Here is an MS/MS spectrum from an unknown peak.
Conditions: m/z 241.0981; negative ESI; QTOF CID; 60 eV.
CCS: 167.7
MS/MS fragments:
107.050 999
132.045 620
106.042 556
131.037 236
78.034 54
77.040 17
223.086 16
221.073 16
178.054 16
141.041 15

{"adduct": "[M-H]-", "neutral_mass": "242.1055", "precursor_ion": "C14H13N2O2-", "fragments": "132.045 C8H6NO-; 131.037 C8H5NO-; 107.050 C7H7O-; 106.042 C7H6O-; 78.034 C5H4N-", "formula": "C14H14N2O2", "rdbe": "9", "groups": "amide; phenol; benzene ring; pyridine", "smiles": "c1ccc(CNC(=O)c2cccc(C)c2O)cn1"}
